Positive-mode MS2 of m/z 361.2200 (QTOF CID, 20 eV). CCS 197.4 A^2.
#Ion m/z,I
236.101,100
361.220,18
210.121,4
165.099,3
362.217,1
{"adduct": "[M+Na]+", "neutral_mass": "338.2318", "formula": "C17H30N4O3", "smiles": "CC(C)NC(=O)CN(C)CC(=O)NC(=O)NCCC1=CCCCC1"}
